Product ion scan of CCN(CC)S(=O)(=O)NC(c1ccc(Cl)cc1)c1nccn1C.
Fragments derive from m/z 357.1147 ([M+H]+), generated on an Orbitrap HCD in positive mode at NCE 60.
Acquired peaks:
[
170.084 = 100
205.053 = 23
74.096 = 8
155.060 = 4
83.060 = 3
138.011 = 2
]
